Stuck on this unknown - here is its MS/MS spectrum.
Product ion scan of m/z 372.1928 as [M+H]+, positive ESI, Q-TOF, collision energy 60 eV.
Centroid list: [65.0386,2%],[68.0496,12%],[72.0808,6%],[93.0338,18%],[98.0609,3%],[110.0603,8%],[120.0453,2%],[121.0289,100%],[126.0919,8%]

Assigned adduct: [M+H]+. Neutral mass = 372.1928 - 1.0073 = 371.1855 Da.
Taking C20H25N3O4 from the 58 candidates at 10 ppm (+2.7 ppm error, RDBE 10).
Identify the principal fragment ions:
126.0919 C7H12NO+, loss of C13H14N2O3
121.0289 C7H5O2+, loss of C13H21N3O2
110.0603 C6H8NO+, loss of C14H18N2O3
93.0338 C6H5O+, loss of C14H21N3O3
72.0808 C4H10N+, loss of C16H16N2O4
68.0496 C4H6N+, loss of C16H20N2O4
Identified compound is 4-[(3,5-dimethyl-1,2-oxazol-4-yl)methoxy]-N-[3-oxo-3-(pyrrolidin-1-yl)propyl]benzamide; C20H25N3O4; Cc1noc(C)c1COc1ccc(C(=O)NCCC(=O)N2CCCC2)cc1
